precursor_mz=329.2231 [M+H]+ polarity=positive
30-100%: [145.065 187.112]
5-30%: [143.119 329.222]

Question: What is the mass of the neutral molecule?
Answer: 328.2151
Question: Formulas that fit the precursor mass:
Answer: C20H28N2O2 (+2.3 ppm), C10H29FN8OS (-3.3 ppm), C19H33ClO2 (-3.3 ppm); 20 CHNOPSFCl formulas within 10 ppm
Question: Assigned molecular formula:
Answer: C20H28N2O2
Question: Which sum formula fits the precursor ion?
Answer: C20H29N2O2+
Question: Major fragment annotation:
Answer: 187.112 C13H15O+, 145.065 C10H9O+, 143.119 C7H15N2O+
Question: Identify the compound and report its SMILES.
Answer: C1CN(Cc2c(CCCC)oc3ccccc23)CCC1NC(C)=O
Question: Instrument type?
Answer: Bruker timsTOF Pro 2
Question: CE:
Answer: 20 eV
Question: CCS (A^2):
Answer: 184.2
